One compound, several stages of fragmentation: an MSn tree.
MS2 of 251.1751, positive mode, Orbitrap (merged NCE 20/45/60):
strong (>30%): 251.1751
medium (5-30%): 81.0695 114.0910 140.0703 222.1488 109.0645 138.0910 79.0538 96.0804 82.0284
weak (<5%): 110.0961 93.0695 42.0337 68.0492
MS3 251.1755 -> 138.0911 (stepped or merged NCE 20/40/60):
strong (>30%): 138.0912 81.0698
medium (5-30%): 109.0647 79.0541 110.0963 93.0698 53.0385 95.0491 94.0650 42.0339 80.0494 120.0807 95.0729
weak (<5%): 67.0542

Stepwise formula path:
C14H23N2O2+ -(C6H11NO)-> C8H12NO+
How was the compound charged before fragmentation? [M+H]+. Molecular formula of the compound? C14H22N2O2. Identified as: 3-{6-azaspiro[2.5]octane-1-carbonyl}-8-oxa-3-azabicyclo[3.2.1]octane. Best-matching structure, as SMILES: O=C(C1CC12CCNCC2)N1CC2CCC(C1)O2.
